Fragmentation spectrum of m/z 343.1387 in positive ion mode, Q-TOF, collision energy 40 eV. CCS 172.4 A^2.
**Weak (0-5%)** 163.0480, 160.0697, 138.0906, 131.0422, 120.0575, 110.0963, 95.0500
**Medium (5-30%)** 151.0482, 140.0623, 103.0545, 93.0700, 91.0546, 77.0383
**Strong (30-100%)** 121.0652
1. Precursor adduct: [M+H]+
2. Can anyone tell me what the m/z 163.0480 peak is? C6H6F3N2+
3. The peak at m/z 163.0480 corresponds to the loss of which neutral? C9H12N2O2
4. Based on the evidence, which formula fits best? C15H17F3N4O2
5. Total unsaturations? 8
6. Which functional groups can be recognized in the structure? urea; furan; pyrazole; trifluoromethyl
7. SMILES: Cn1cc(CNC(=O)NC2CCCc3occc32)c(C(F)(F)F)n1
